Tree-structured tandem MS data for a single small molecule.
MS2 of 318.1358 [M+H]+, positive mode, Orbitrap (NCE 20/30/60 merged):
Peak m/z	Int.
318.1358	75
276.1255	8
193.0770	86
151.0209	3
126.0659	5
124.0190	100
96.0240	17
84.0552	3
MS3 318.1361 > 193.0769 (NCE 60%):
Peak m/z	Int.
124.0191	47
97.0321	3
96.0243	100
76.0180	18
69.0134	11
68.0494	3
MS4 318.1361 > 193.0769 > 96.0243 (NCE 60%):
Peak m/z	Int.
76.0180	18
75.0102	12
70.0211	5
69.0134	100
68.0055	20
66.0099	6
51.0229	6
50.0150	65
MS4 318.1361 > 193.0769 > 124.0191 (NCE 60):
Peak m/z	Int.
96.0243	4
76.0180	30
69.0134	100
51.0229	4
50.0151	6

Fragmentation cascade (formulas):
C15H17FN5O2+ -(C5H7N3O)-> C10H10FN2O+ -(C5H7NO)-> C5H3FN+
C15H17FN5O2+ -(C5H7N3O)-> C10H10FN2O+ -(C4H7N)-> C6H3FNO+
Formula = C15H16FN5O2
Smiles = CC(=O)Nc1cnn(C2CCN(C(=O)c3ccncc3F)C2)c1
